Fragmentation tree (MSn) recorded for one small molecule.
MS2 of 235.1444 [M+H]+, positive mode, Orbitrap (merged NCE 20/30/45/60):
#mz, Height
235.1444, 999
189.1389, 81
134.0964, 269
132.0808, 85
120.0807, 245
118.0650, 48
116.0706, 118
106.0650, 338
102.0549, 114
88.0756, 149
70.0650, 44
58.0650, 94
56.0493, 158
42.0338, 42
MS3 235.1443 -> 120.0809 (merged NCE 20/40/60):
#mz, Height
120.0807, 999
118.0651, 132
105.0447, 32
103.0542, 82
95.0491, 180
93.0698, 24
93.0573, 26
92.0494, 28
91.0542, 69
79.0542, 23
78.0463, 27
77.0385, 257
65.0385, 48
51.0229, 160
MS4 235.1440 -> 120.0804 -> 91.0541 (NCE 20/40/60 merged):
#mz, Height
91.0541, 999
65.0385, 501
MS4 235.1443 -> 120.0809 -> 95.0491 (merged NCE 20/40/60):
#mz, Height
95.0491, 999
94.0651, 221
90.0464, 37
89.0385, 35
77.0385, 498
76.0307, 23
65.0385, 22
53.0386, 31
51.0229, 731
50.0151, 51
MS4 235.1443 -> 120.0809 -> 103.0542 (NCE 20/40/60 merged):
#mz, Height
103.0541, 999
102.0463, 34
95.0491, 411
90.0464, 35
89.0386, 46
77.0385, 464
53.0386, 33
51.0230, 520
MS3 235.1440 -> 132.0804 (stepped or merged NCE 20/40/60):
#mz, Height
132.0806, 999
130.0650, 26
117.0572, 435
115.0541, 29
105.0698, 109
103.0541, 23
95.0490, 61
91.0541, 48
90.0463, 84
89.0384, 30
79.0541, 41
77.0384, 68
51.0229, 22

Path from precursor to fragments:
C13H19N2O2+ -(C5H9NO2)-> C8H10N+ -(CH3N)-> C7H7+
C13H19N2O2+ -(C5H9NO2)-> C8H10N+ -(H3N)-> C8H7+
C13H19N2O2+ -(C4H9NO2)-> C9H10N+
FORMULA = C13H18N2O2
SMILES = O=C(O)CN1CCCN(c2ccccc2)CC1
